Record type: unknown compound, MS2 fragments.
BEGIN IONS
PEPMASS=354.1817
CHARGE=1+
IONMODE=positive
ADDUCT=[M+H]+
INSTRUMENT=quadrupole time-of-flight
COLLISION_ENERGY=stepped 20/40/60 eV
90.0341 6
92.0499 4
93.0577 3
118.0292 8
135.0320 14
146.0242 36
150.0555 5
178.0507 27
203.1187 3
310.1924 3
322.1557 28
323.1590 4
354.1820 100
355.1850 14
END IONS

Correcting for [M+H]+, the parent compound comes out at 354.1817 - 1.0073 = 353.1744 Da.
How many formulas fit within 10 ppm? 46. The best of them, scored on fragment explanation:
C20H23N3O3 +1.4 ppm, 88%
C17H24FN3O4 -1.9 ppm, 68%
C18H28NO4P -3.3 ppm, 66%
C14H24N7O2P +4.3 ppm, 69%
C17H27N3O3S -8.2 ppm, 68%
In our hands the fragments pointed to C20H23N3O3: +1.4 ppm, RDBE 11.
Given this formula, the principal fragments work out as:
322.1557 C19H20N3O2+, loss of methanol (CH4O)
310.1924 C19H24N3O+, loss of carbon dioxide (CO2)
178.0507 C9H8NO3+, loss of C11H16N2
150.0555 C8H8NO2+, loss of C12H16N2O
146.0242 C8H4NO2+, loss of C12H20N2O
135.0320 C7H5NO2+, loss of C13H19N2O
118.0292 C7H4NO+, loss of C13H20N2O2
92.0499 C6H6N+, loss of C14H18N2O3
90.0341 C6H4N+, loss of C14H20N2O3
Output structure COC(=O)Nc1cccc(C(=O)N2CCC(Cc3cccnc3)CC2)c1, formula C20H23N3O3.
